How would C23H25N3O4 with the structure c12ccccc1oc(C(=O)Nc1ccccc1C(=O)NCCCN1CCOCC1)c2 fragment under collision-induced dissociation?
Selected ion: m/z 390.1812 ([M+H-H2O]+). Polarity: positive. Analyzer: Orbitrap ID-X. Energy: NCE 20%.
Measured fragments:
126.091/6
128.106/24
303.113/39
390.181/100
